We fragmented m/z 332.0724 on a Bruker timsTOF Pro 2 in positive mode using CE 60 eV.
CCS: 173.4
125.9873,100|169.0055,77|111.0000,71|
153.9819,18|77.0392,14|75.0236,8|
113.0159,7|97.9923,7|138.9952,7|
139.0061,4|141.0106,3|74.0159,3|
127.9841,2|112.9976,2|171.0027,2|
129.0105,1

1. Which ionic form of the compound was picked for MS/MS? [M+H]+
2. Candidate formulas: C13H16ClFN3O2P (-0.4 ppm), C14H18ClNO4S (+1.9 ppm), C7H13Cl2F2N9 (+3.7 ppm), C9H19Cl2N5O2S (+4.4 ppm), C9H18FN3O5S2 (-6.2 ppm); 80 CHNOPSFCl formulas within 10 ppm
3. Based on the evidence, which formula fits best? C14H18ClNO4S
4. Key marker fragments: 77.0392 = phenyl
5. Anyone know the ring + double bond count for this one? 6
6. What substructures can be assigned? amide, sulfone, methoxy, benzene ring, aryl chloride
7. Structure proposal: COc1cc(Cl)ccc1C(=O)NCC1(CS(C)(=O)=O)CC1
